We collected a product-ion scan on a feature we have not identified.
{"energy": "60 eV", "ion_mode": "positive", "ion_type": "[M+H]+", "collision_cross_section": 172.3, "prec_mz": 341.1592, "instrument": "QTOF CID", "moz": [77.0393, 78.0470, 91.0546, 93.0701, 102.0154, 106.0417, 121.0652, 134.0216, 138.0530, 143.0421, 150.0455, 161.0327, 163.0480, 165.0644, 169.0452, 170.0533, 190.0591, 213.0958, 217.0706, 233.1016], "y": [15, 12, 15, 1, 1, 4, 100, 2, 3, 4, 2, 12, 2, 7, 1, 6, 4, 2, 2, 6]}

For [M+H]+ the neutral molecule weighs 341.1592 - 1.0073 = 340.1519.
49 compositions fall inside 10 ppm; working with C16H19F3N4O (+2.4 ppm; RDBE 8).
Major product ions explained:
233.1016 C9H12F3N4+, loss of C7H8O
190.0591 C7H7F3N3+, loss of C9H13NO
161.0327 C6H4F3N2+, loss of C10H16N2O
121.0652 C8H9O+, loss of C8H11F3N4; methoxybenzyl
91.0546 C7H7+, loss of C9H13F3N4O; benzyl/tropylium
Likely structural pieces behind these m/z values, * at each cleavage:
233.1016 *CN(C)c1nc(N(C)C)cc(C(F)(F)F)n1
190.0591 *c1nc(N(C)C)cc(C(F)(F)F)n1
121.0652 *Cc1ccc(OC)cc1
91.0546 *Cc1ccc(*)cc1
These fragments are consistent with N2-[(4-methoxyphenyl)methyl]-N2,N4,N4-trimethyl-6-(trifluoromethyl)pyrimidine-2,4-diamine, C16H19F3N4O (COc1ccc(CN(C)c2nc(N(C)C)cc(C(F)(F)F)n2)cc1).
